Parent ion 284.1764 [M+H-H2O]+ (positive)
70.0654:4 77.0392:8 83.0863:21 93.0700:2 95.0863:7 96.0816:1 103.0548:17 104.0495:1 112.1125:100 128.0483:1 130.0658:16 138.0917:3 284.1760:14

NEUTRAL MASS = 301.1790
FORMULA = C17H23N3O2
PRECURSOR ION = C17H22N3O+
FRAGMENTS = 130.0658 C9H8N+; 112.1125 C7H14N+; 103.0548 C8H7+; 83.0863 C6H11+; 77.0392 C6H5+
RDBE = 8
SMILES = CC(NC(=O)N1CCCC(C)(O)CC1)c1cccc(C#N)c1
INSTRUMENT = Bruker timsTOF Pro 2
COLLISION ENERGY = 20/40/60 eV combined
CCS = 171.2
